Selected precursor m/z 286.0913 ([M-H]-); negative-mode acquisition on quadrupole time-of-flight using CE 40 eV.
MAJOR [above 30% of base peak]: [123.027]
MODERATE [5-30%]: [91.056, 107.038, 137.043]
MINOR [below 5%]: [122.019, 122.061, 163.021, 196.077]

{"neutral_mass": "287.0980", "precursor_ion": "C16H16NO2S-", "fragments": "137.043 C8H9S-, 123.027 C7H7S-, 122.061 C7H8NO-, 107.038 C6H5NO-, 91.056 C7H7-", "formula": "C16H17NO2S", "rdbe": "9", "groups": "amide, methoxy, thioether, benzene ring", "smiles": "COc1cccc(NC(=O)CSc2ccc(C)cc2)c1"}
